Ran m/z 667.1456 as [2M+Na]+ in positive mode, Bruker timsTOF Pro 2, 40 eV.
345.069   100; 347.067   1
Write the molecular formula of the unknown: C15H15FN2O3S.
